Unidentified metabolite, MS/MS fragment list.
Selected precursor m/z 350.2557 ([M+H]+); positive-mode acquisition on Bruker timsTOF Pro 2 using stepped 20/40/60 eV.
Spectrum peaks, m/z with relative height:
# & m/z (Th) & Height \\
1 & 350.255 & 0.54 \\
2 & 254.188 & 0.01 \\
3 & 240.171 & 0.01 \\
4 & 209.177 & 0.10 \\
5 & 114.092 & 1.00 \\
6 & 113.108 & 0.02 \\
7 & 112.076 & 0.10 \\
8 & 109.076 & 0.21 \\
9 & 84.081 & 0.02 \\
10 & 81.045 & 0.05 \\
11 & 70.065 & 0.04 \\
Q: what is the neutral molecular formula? C18H31N5O2
Assigned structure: CCn1ccnc1CN1CCCN(C(=O)C(C)N2CCOCC2)CC1
Q: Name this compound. 1-{4-[(1-ethyl-1H-imidazol-2-yl)methyl]-1,4-diazepan-1-yl}-2-(morpholin-4-yl)propan-1-one
